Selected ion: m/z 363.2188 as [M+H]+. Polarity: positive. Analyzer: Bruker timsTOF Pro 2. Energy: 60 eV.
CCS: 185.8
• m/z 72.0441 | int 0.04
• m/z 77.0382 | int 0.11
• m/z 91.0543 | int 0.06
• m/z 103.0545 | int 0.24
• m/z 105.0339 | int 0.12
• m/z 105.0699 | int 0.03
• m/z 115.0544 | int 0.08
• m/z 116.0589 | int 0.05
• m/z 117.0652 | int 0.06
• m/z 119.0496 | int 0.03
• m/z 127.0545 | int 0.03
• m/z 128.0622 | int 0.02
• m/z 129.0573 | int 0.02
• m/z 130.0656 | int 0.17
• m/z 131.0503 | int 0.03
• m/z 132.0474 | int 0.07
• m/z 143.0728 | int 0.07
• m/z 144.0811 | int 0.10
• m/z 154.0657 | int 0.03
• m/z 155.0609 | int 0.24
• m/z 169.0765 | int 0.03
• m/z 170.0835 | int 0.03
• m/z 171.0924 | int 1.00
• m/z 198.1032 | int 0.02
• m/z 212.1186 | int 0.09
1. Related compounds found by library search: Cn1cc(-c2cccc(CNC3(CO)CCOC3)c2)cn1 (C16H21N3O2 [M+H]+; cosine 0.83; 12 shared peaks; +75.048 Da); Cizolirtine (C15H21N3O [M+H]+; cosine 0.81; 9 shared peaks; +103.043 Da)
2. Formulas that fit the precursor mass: C9H25F3N10O2 (+0.3 ppm), C11H29ClF2N8O (-1.6 ppm), C14H28ClFN8 (+1.6 ppm), C22H26N4O (+2.4 ppm), C15H31N4O4P (+8.9 ppm); 36 CHNOPSFCl formulas within 10 ppm
3. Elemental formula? C22H26N4O
4. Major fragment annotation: 171.0924 C11H11N2+, 155.0609 C10H7N2+, 130.0656 C9H8N+, 105.0339 C7H5O+, 103.0545 C8H7+
5. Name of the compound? N,N-dimethyl-4-[1-({[3-(1-methyl-1H-pyrazol-4-yl)phenyl]methyl}amino)ethyl]benzamide
6. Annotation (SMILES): CC(NCc1cccc(-c2cnn(C)c2)c1)c1ccc(C(=O)N(C)C)cc1
